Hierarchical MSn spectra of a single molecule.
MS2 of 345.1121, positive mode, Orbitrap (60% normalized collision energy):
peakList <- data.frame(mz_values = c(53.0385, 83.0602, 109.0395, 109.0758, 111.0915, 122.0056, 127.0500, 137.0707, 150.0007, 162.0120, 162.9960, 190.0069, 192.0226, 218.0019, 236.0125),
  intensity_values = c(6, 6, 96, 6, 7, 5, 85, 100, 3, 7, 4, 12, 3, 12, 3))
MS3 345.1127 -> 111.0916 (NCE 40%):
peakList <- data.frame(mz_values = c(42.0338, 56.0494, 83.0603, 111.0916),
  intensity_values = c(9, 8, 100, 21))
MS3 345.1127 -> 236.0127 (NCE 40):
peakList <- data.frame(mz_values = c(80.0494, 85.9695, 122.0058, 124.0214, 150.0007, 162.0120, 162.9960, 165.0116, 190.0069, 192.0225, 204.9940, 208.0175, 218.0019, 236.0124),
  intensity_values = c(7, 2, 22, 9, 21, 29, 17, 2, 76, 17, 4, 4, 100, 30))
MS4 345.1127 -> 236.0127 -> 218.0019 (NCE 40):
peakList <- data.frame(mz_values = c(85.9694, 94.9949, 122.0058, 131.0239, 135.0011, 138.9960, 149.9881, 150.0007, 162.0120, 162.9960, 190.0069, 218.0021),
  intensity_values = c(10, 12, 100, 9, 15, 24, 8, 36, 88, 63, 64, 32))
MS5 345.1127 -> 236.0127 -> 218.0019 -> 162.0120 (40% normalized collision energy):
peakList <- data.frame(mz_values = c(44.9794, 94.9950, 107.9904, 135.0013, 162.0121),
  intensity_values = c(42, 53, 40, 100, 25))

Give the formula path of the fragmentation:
C15H17N6O2S+ -(C9H6N4O2S)-> C6H11N2+
adduct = [M+H]+
formula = C15H16N6O2S
smiles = CCn1nc(C)cc1C(=O)Nc1nc(-c2c[nH]c(C(N)=O)c2)cs1
